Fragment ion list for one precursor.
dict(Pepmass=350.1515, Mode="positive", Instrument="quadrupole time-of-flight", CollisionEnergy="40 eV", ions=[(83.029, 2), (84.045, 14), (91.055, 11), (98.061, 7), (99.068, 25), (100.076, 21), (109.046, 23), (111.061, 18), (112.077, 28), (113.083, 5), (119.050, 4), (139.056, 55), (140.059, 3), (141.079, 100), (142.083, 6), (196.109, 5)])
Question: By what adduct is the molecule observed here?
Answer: [M+H]+
Question: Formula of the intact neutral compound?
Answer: C17H20FN3O4
Question: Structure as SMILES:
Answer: Cc1ccc(F)c(OCC(=O)N2CCOC(C)C2c2nc(C)no2)c1
